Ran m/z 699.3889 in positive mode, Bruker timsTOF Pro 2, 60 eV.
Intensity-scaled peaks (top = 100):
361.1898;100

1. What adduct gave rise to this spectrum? [2M+Na]+
2. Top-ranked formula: C18H27FN2O3
3. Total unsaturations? 6
